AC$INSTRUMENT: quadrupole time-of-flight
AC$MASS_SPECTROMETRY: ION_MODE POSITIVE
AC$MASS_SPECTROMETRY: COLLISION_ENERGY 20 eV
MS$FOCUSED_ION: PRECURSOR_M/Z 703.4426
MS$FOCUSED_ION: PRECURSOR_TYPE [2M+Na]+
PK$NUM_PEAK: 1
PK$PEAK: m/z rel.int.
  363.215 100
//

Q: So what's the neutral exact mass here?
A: 340.2263
Q: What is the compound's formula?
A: C20H28N4O
Q: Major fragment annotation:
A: 363.215 C20H28N4NaO+
Q: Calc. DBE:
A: 9
